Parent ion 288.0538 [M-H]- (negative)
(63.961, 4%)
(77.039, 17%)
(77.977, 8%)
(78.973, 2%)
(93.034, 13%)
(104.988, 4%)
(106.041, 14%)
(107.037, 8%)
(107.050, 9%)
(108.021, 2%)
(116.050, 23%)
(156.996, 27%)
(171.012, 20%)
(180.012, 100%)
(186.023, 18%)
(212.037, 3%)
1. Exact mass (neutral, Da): 289.0620
2. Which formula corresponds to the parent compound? C11H15NO6S
3. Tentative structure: S(=O)(=O)(NC(COC)C(=O)O)c1ccccc1OC
4. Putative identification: 3-methoxy-2-(2-methoxybenzenesulfonamido)propanoic acid
5. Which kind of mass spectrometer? Bruker timsTOF Pro 2
6. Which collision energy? 40 eV
7. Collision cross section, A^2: 171.2
